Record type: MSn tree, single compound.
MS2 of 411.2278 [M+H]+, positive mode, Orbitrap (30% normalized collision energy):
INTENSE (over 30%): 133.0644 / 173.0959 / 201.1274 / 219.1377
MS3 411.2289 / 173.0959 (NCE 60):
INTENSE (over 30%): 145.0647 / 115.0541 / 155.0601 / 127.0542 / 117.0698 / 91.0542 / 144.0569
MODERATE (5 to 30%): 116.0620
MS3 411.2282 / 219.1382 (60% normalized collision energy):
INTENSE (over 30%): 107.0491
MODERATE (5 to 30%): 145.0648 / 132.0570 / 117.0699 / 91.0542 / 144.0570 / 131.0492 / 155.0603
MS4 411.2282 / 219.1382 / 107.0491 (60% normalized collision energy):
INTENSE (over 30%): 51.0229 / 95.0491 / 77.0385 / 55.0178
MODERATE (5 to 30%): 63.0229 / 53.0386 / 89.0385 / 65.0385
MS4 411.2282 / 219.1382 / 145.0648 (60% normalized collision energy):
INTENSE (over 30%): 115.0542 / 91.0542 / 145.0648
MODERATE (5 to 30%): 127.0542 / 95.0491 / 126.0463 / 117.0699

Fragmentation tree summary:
C24H31N2O4+, minus C12H18N2O3 gives C12H13O+
C24H31N2O4+, minus C10H12N2O2 gives C14H19O2+, minus C7H12O gives C7H7O+
C24H31N2O4+, minus C10H12N2O2 gives C14H19O2+, minus C4H10O gives C10H9O+
1. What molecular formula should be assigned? C24H30N2O4
2. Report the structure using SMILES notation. CCOc1ccc(C2(CNC(=O)NC3CCc4c(O)cccc43)CCOCC2)cc1
